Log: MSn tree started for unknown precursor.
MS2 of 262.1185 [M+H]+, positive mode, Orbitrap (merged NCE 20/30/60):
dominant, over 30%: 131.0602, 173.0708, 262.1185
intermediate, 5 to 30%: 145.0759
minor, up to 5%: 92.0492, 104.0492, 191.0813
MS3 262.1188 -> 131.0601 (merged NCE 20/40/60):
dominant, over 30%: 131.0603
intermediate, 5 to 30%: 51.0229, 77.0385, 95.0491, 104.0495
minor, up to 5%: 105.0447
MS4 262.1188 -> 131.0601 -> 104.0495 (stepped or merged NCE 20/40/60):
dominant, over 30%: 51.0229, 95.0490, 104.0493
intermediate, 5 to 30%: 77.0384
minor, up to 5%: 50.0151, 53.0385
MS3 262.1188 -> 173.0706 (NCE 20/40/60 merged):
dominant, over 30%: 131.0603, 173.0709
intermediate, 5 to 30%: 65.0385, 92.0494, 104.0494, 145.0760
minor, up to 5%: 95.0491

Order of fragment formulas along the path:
C13H16N3O3+ -(C5H9NO3)-> C8H7N2+ -(CHN)-> C7H6N+
C13H16N3O3+ -(C3H7NO2)-> C10H9N2O+
FORMULA: C13H15N3O3
SMILES: CC(NC(=O)CCc1nc2ccccc2[nH]1)C(=O)O
